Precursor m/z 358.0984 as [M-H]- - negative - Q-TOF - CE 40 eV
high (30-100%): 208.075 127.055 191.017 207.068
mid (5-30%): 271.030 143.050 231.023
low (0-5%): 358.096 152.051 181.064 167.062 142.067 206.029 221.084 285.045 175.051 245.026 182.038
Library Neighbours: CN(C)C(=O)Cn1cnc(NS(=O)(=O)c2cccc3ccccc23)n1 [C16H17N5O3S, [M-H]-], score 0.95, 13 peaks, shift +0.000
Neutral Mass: 359.1052
Formula: C16H17N5O3S
Fragments: 271.030 C12H7N4O2S-; 191.017 C10H7O2S-; 127.055 C10H7-
Smiles: CN(C)C(=O)Cn1cnc(NS(=O)(=O)c2ccc3ccccc3c2)n1
Name: N,N-dimethyl-2-[3-(naphthalene-2-sulfonamido)-1H-1,2,4-triazol-1-yl]acetamide
